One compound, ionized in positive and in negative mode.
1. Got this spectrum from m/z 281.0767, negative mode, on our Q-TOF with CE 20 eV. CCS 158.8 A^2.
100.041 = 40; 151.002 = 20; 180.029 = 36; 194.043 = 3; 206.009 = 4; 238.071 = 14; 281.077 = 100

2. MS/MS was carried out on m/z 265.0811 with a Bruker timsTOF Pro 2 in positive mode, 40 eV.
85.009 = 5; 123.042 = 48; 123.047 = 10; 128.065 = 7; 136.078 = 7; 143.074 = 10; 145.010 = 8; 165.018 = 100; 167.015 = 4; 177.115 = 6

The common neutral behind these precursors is 282.0840 from 281.0767 as [M-H]-; 282.0844 from 265.0811 as [M+H-H2O]+.
- Determine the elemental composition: C13H15FN2O2S
- Annotate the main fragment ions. from the [M-H]- precursor, 206.009 C10H5FNOS-; 180.029 C9H7FNS-; 151.002 C8H4FS-; 100.041 C4H6NO2-
- Structure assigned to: 1-[(5-fluoro-1-benzothiophen-2-yl)methyl]-3-[(2R)-2-hydroxypropyl]urea
- Predicted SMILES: CC(O)CNC(=O)NCc1cc2cc(F)ccc2s1
